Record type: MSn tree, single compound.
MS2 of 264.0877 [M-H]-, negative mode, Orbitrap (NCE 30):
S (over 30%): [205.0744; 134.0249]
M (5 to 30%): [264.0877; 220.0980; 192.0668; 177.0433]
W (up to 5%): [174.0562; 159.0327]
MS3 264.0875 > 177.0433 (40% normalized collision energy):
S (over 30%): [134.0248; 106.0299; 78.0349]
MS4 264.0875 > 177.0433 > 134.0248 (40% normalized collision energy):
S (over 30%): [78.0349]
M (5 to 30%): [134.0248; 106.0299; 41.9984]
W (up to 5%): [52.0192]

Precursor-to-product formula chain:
C13H14NO5- -(C4H7O2)-> C9H7NO3- -(C2H3O)-> C7H4NO2-
Formula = C13H15NO5
Name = 5-methoxy-2-[(2S)-oxolane-2-amido]benzoic acid
Smiles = COc1ccc(NC(=O)C2CCCO2)c(C(=O)O)c1
